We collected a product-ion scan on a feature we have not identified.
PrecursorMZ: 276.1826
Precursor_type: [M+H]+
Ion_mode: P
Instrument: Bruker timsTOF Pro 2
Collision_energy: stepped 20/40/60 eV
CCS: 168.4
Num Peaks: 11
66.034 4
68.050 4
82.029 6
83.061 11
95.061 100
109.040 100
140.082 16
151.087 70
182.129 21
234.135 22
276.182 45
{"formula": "C14H21N5O", "smiles": "Cc1n[nH]cc1CN(C)C(=O)c1cnn(C(C)C)c1C"}
